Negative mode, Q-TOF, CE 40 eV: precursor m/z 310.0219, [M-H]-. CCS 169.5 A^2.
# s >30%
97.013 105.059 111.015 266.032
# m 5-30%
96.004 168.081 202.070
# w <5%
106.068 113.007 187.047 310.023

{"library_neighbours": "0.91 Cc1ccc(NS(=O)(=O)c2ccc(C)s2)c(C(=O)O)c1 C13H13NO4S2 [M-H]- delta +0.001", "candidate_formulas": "C11H13ClF2NO3P (+0.7 ppm), C10H14FNO5S2 (-1.8 ppm), C13H13NO4S2 (+1.9 ppm), C9H14Cl2F3NO3 (-3.6 ppm), C9H12F2N3O3PS (-4.3 ppm); 67 CHNOPSFCl formulas within 10 ppm", "formula": "C13H13NO4S2", "groups": "carboxylic acid, aniline nitrogen, sulfonamide, benzene ring, thiophene", "smiles": "c1cc(C(=O)O)c(C)cc1NS(=O)(=O)c1ccc(C)s1"}
